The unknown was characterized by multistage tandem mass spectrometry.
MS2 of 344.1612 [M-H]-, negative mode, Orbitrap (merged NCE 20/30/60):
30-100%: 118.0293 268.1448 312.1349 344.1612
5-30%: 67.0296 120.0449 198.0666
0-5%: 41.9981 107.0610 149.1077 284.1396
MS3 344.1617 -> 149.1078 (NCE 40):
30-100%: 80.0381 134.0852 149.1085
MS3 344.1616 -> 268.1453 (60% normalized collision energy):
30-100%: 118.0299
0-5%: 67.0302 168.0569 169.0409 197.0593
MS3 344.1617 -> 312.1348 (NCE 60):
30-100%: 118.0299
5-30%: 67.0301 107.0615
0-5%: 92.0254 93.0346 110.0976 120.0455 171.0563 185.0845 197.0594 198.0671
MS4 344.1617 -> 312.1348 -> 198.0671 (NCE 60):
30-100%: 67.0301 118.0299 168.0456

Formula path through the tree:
C18H22N3O4- -(C9H9NO4)-> C9H13N2-
C18H22N3O4- -(C2H4O3)-> C16H18N3O-
C18H22N3O4- -(CH4O)-> C17H18N3O3- -(C6H10O2)-> C11H8N3O-
1. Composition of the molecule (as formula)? C18H23N3O4
2. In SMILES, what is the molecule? O=C(OC)C(NC(=O)c1ccnn1C(CC)CC)c1cccc(O)c1
